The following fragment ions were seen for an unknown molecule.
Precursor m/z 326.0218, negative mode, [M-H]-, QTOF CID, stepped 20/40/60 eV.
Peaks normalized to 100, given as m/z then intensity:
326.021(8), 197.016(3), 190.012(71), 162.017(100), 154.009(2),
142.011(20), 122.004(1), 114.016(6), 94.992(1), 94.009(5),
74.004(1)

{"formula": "C13H8F3N3O2S", "name": "1-{[3-(thiophen-3-yl)-1,2,4-oxadiazol-5-yl]methyl}-3-(trifluoromethyl)-1,2-dihydropyridin-2-one", "smiles": "O=c1c(C(F)(F)F)cccn1Cc1nc(-c2ccsc2)no1"}
